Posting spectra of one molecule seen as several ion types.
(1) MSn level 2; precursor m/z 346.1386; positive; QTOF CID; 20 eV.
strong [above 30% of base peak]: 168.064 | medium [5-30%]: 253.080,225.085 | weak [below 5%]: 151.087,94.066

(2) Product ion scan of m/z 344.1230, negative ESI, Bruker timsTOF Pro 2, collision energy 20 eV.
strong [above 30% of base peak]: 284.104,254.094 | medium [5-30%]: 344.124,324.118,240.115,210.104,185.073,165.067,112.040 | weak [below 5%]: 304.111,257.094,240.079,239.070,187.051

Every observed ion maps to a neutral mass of 345.1313 from 346.1386 as [M+H]+; 345.1303 from 344.1230 as [M-H]-.
Proposed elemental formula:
C15H18F3N3O3
Main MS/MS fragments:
from the [M+H]+ precursor, 253.080 C9H12F3N2O3+, 225.085 C8H12F3N2O2+, 168.064 C6H9F3NO+
Identify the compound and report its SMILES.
O=C(CNC(=O)C1COCCN1CC(F)(F)F)Nc1ccccc1
